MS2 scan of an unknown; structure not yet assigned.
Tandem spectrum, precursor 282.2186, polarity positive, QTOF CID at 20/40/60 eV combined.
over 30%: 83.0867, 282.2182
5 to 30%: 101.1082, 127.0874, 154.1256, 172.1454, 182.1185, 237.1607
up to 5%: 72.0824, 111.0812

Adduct [M+H]+ -> M = 282.2186 - 1.0073 = 281.2113 Da
Neutral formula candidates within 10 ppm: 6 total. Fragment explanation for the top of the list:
C8H27N9S +1.1 ppm, 86%
C15H27N3O2 +3.5 ppm, 93%
C10H28ClN7 +6.6 ppm, 27%
C8H24FN9O +9.0 ppm, 86%
C10H25F2N7 -9.3 ppm, 75%
The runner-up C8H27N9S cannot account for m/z 127.0874, which C15H27N3O2 explains as C6H11N2O+.
C15H27N3O2 (+3.5 ppm, RDBE 4) gives the best fit to the product ions.
Fragment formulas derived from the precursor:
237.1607 C13H21N2O2+, loss of dimethylamine or ethylamine (C2H7N)
182.1185 C10H16NO2+, loss of C5H12N2
172.1454 C8H18N3O+, loss of C7H10O
154.1256 C9H16NO+, loss of C6H12N2O
127.0874 C6H11N2O+, loss of C9H17NO
101.1082 C5H13N2+, loss of C10H15NO2
83.0867 C6H11+, loss of C9H17N3O2
Structural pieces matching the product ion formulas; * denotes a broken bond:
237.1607 *CCN1CN(C(=O)C2(C)CCCC2)C(C)C1=O
182.1185 *C(=O)C(C)N(*)C(=O)C1(C)CCCC1
172.1454 *N1CN(CCN(C)C)C(=O)C1C
154.1256 *C(C)N(*)C(=O)C1(C)CCCC1
Final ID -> C1CCCC1(C)C(=O)N1CN(CCN(C)C)C(=O)C1C | C15H27N3O2
Because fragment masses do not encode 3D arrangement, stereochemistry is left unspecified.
